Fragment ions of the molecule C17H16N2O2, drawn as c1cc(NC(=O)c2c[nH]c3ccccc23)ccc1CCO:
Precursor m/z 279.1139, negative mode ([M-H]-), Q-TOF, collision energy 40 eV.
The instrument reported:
> 30 % | 116.051 [C8H6N-] 136.077 [C8H10NO-]
5–30 % | 118.066 [C8H8N-]
≤ 5 % | 106.066 [C7H8N-] 134.061 [C8H8NO-]
CCS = 172.5
